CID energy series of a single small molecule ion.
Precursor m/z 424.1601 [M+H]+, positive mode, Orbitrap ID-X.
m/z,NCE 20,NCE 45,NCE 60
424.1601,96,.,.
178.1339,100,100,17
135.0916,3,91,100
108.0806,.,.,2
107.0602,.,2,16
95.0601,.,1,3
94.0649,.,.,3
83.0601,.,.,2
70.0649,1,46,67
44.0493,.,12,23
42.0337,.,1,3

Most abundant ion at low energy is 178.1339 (C10H16N3+); at high energy it is 135.0916 (C8H11N2+).
List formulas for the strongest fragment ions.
178.1339 C10H16N3+, 135.0916 C8H11N2+, 107.0602 C6H7N2+, 70.0649 C4H8N+, 44.0493 C2H6N+
Chemical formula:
C22H22FN5OS
Write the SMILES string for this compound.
Cc1[nH]ncc1C1CCN(Cc2nc3cc(-c4ccc(F)cc4)sc3c(=O)[nH]2)CC1
